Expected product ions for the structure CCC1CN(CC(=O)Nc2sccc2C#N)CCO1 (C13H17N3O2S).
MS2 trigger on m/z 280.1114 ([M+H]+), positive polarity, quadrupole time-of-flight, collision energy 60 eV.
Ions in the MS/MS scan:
strong (>30%): 72.081 82.065 84.081 98.096 99.068 110.006 128.107 137.017
CCS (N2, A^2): 164.7
